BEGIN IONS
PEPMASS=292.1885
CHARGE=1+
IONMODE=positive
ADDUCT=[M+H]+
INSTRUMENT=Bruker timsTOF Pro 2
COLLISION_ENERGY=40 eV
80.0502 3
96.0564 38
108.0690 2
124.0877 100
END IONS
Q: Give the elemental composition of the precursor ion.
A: C13H22N7O+
Q: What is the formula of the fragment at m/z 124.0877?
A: C6H10N3+
Q: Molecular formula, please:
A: C13H21N7O
Q: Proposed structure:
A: CCn1nc(C)c(CN2CC(OC)C(c3c[nH]nn3)C2)n1
